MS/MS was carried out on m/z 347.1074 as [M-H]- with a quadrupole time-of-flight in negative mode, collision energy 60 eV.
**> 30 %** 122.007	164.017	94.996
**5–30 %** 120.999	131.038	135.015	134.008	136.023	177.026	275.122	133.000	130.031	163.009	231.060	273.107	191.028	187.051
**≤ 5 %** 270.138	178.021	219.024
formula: C17H20N2O4S
smiles: C1CCN(C(=O)c2ccc3c(c2)NC(=O)CS3)C(CCC(=O)O)C1
